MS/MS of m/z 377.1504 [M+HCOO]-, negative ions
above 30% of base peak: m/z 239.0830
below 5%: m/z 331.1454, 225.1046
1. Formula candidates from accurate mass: C21H20N2O2 (-0.8 ppm), C14H25F4O2P (-1.9 ppm), C12H27F2N2O2PS (+6.9 ppm); 50 CHNOPSFCl formulas within 10 ppm
2. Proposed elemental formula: C21H20N2O2
3. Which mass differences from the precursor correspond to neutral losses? CH2O2 (formic acid from the adduct) to 331.1454
4. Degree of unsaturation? 13
5. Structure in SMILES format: Cc1cncc(CNC(=O)c2cccc(OCc3ccccc3)c2)c1
6. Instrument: Bruker timsTOF Pro 2
7. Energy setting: 40 eV
8. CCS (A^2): 194.3
